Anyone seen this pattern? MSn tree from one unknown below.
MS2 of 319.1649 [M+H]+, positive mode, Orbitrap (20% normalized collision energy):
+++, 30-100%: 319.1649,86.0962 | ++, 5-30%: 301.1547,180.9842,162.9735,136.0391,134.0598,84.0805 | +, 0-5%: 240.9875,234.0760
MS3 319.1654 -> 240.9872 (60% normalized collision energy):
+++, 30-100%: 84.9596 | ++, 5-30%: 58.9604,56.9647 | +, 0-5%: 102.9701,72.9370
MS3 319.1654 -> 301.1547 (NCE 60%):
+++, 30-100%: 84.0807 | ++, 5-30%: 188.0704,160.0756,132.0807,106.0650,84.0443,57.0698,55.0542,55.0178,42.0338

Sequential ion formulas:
C17H23N2O4+ -(H2O)-> C17H21N2O3+
Formula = C17H22N2O4
Smiles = O=C(Nc1ccc(C)c(C(=O)O)c1)C1CC(=O)N(CC(C)C)C1
